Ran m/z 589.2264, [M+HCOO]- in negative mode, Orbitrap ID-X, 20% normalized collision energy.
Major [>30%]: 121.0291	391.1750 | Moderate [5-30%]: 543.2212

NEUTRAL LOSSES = CH2O2 (formic acid from the adduct) to 543.2212
FORMULA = C29H36O10
SMILES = CC(=O)OC12COC1CC(O)C1(C)C(=O)C(O)C3=C(C)C(O)CC(O)(C(OC(=O)c4ccccc4)C21)C3(C)C
NAME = 10-Deacetylbaccatin III
